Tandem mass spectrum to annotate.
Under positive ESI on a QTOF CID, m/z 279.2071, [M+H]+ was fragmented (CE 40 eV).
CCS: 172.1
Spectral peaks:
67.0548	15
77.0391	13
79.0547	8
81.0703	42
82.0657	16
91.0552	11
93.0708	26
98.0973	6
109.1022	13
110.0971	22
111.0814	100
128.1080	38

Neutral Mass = 278.1994
Precursor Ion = C16H27N2O2+
Fragments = 128.1080 C7H14NO+, 111.0814 C7H11O+, 81.0703 C6H9+
Formula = C16H26N2O2
Rdbe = 5
Groups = urea
Smiles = C1(NC(=O)NC2CCC3(CC2)CC3)CC12CCOCC2
